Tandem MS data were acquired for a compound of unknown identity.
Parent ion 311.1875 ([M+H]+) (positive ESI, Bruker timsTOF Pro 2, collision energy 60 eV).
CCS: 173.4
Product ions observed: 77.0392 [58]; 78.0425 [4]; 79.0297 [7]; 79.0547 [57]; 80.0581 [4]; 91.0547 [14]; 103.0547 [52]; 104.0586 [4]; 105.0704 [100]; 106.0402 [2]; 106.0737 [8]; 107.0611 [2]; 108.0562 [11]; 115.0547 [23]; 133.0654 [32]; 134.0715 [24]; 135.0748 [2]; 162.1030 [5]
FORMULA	C18H22N4O
SMILES	CCc1ccccc1C(=O)NC1CCCN(c2ncccn2)C1
NAME	2-ethyl-N-[1-(pyrimidin-2-yl)piperidin-3-yl]benzamide
